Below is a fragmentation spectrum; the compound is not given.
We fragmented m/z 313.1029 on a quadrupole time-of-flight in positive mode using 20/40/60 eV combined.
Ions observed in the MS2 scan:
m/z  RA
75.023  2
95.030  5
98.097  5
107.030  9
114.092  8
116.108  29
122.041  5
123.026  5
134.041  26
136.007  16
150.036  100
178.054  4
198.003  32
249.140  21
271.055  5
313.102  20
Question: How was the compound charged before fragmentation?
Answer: [M+H]+
Question: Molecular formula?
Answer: C14H17FN2O3S
Question: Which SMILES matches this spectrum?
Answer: CC1COCCN(S(=O)(=O)c2c[nH]c3cccc(F)c23)C1
